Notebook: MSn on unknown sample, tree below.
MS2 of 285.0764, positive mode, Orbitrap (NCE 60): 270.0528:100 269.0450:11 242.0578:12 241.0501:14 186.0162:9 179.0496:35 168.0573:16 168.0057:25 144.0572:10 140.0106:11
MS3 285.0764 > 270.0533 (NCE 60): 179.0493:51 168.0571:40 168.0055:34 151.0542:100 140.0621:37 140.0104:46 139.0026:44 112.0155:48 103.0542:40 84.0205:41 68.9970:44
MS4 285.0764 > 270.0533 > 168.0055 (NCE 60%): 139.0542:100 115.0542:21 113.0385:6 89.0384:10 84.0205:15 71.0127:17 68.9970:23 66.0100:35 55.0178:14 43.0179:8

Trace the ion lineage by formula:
C16H13O5+ -(CH3)-> C15H10O5+
Question: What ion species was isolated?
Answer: [M+H]+
Question: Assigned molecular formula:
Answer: C16H12O5
Question: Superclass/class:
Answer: Phenylpropanoids and polyketides > Flavonoids > O-methylated flavonoids
Question: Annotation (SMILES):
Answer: COc1c(O)cc(O)c2c(=O)cc(-c3ccccc3)oc12
Question: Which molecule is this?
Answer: Wogonin
Question: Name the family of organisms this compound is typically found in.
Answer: Lamiaceae
